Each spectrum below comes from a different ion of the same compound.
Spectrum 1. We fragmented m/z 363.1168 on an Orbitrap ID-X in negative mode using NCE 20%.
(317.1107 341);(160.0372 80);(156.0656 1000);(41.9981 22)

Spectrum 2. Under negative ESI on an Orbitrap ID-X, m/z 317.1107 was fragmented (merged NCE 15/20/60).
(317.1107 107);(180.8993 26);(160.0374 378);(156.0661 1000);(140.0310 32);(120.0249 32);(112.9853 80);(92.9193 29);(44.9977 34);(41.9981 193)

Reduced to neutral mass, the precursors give 318.1186 from 363.1168 as [M+HCOO]-, 318.1180 from 317.1107 as [M-H]-.
Q: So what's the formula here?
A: C14H17F3N2O3
Q: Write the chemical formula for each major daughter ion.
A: from the [M-H]- precursor, 160.0374 C7H5F3N-, 156.0661 C7H10NO3-, 140.0310 C7H4F2N-, 120.0249 C7H3FN-, 41.9981 CNO-
Q: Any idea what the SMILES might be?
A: O=C(NCC1(O)CCOCC1)Nc1ccccc1C(F)(F)F
